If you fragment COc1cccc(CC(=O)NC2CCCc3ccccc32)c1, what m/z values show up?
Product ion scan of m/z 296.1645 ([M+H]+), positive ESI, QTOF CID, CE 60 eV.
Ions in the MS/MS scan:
77.0393; 0.06 / 91.0549; 1.00 /
115.0548; 0.09 / 116.0627; 0.18 /
121.0653; 0.23 / 129.0703; 0.10 /
131.0861; 0.33
